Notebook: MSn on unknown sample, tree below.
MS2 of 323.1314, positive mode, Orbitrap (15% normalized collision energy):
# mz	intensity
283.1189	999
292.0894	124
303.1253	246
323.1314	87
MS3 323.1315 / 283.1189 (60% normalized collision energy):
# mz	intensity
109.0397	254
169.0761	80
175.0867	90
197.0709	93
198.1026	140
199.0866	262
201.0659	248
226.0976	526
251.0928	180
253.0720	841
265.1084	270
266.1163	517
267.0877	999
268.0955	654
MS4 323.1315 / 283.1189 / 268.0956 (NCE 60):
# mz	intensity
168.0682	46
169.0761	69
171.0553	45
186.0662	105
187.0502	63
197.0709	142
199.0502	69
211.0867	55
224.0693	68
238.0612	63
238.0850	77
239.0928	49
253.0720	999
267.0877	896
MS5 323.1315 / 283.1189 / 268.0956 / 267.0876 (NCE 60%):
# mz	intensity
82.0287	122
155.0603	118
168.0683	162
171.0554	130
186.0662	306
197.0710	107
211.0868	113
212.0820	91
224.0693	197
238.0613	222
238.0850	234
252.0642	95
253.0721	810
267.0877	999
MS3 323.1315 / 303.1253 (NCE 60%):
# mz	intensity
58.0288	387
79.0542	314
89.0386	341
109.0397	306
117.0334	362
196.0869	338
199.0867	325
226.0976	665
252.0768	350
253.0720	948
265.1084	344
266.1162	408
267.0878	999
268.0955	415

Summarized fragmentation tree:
C15H17F2N4O2+, minus F2H2 gives C15H15N4O2+, minus CH3 gives C14H12N4O2+, minus H gives C14H11N4O2+
C15H17F2N4O2+, minus FH gives C15H16FN4O2+
PRECURSOR_TYPE:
[M+H]+
What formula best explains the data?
C15H16F2N4O2
Top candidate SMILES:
CNC(=O)c1ccc(C)c(NC(=O)c2cn(C)nc2C(F)F)c1
